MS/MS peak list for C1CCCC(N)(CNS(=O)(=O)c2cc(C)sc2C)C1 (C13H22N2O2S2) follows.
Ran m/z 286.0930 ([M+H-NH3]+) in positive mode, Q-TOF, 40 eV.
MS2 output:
    65.0382[5] C5H5+
    67.0543[19] C5H7+
    70.9959[5]
    77.0391[28]
    99.0266[6] C5H7S+
    111.0266[100] C6H7S+
    127.0209[41]
    174.9878[17] C6H7O2S2+
Collision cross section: 166.3
